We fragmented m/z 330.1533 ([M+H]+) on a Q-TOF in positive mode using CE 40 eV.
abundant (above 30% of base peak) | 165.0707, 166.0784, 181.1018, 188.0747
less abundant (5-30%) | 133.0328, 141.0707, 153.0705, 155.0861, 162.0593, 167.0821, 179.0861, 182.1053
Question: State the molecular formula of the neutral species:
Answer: C19H23NO2S
Question: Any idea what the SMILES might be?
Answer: O=S1(=O)CCC(CN2CCCC2c2cccc3ccccc23)C1
